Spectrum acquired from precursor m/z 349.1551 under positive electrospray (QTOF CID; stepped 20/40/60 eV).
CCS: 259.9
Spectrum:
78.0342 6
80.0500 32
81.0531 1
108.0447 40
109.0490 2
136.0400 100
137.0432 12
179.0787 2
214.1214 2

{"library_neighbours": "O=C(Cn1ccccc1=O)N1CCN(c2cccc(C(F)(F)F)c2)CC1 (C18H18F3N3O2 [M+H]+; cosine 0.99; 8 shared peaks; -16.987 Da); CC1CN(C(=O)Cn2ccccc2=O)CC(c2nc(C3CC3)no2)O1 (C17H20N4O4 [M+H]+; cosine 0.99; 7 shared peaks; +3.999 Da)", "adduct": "[M+H]+", "candidate_formulas": "C21H20N2O3 (+1.2 ppm), C11H21FN8O2S (-4.0 ppm), C12H27Cl2FN4O2 (-4.8 ppm), C13H27ClF2N2O2S (+8.2 ppm), C19H19F3N2O (+8.3 ppm); 69 CHNOPSFCl formulas within 10 ppm", "formula": "C21H20N2O3", "groups": "amide, benzene ring, pyridine", "smiles": "O=C(Cn1ccccc1=O)NCCOc1ccccc1-c1ccccc1"}
